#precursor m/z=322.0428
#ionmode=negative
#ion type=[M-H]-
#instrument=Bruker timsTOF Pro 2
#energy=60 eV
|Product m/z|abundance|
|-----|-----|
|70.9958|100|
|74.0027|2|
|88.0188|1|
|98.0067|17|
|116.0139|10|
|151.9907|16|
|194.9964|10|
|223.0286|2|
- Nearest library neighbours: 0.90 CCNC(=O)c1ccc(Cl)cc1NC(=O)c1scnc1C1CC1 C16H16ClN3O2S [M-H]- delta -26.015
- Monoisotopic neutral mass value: 323.0495
- What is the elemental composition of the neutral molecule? C14H14ClN3O2S
- The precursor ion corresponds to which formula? C14H13ClN3O2S-
- Major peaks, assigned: 151.9907 C7H3ClNO-, 116.0139 C7H2NO-, 98.0067 C4H4NS-
- How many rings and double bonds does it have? 9
- Structural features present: amide; benzene ring; thiazole; aryl chloride
- Annotation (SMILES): CCNC(=O)c1cc(Cl)ccc1NC(=O)c1scnc1C
